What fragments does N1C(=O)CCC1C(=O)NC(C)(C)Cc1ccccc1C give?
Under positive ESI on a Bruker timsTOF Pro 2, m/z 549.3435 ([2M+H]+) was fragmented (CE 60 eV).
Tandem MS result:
n  mass/charge  int  Ion
1  129.0673  35  C5H9N2O2+
2  105.0706  27  C8H9+
3  84.0449  100  C4H6NO+
